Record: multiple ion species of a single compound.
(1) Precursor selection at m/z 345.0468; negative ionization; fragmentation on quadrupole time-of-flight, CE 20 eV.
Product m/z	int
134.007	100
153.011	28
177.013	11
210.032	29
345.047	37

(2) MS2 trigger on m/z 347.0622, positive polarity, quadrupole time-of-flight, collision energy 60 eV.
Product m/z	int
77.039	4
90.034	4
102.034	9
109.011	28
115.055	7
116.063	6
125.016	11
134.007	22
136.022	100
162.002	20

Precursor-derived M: 346.0541 from 345.0468 as [M-H]-; 346.0549 from 347.0622 as [M+H]+.
- Composition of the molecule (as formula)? C17H15ClN2O2S
- Exercise: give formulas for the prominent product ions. from the [M-H]- precursor, 210.032 C10H9ClNO2-, 177.013 C8H5N2OS-, 153.011 C8H6ClO-, 134.007 C7H4NS-
- Structure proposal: O=C(NCC(CO)c1ccc(Cl)cc1)c1snc2ccccc12
